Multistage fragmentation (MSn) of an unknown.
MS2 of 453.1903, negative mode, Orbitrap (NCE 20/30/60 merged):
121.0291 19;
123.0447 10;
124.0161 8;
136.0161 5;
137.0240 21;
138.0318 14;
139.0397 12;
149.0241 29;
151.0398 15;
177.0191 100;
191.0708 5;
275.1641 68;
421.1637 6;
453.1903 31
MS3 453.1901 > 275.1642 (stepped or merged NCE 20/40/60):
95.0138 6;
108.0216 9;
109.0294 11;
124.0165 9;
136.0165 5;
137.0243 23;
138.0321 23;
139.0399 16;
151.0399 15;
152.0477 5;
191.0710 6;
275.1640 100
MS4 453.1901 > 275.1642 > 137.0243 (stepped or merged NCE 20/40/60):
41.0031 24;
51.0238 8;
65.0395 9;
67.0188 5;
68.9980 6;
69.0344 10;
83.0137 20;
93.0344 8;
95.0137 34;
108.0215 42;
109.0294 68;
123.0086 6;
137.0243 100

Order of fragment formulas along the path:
C26H29O7- -(C9H6O4)-> C17H23O3- -(C10H18)-> C7H5O3-
What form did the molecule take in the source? [M-H]-
Give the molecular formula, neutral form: C26H30O7
Metabolite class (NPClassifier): Shikimates and Phenylpropanoids / Flavonoids / Dihydroflavonols
Identity: Kushenol I
2D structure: Oc1cc(OC)c2c(c1CC(CC=C(C)C)C(=C)C)OC(c1ccc(O)cc1O)C(O)C2=O
Known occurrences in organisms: Sophora flavescens, Megaselia flavescens, Gentiana straminea and 1 more
